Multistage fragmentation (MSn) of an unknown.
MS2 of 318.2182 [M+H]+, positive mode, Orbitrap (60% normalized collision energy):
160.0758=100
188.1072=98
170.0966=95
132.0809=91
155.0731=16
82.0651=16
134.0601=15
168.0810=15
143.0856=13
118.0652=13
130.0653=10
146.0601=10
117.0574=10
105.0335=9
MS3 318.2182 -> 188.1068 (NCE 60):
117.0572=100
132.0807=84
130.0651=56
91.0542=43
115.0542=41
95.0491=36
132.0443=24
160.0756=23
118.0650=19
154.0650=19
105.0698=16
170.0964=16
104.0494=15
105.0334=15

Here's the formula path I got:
C18H28N3O2+ -(C6H14N2O)-> C12H14NO+
- So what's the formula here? C18H27N3O2
- Inferred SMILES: CN1CCOC(CNC(=O)c2ccccc2N2CCCCC2)C1
